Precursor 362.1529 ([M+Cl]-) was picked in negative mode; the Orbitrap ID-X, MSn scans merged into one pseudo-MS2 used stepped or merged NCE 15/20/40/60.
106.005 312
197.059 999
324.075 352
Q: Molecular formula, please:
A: C20H25NO3
Q: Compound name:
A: 2-(3,4-dimethoxyphenyl)-N-(4-phenylbutyl)acetamide
Q: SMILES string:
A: COc1ccc(CC(=O)NCCCCc2ccccc2)cc1OC
